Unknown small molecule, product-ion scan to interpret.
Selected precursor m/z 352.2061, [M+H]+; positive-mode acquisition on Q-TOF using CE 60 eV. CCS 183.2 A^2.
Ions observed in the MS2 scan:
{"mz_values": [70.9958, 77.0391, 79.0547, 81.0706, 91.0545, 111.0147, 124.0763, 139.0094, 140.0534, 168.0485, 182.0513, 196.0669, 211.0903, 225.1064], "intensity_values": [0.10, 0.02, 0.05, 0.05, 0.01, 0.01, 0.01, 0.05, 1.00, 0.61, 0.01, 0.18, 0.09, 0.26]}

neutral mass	351.1980
fragments	225.1064 C11H17N2OS+; 211.0903 C10H15N2OS+; 196.0669 C9H12N2OS+; 168.0485 C8H10NOS+; 140.0534 C7H10NS+
formula	C18H29N3O2S
smiles	CCCc1nc(C)c(C(=O)N2CCN(C)C3(CCOCC3)CC2)s1
name	7-methyl-10-(4-methyl-2-propyl-1,3-thiazole-5-carbonyl)-3-oxa-7,10-diazaspiro[5.6]dodecane
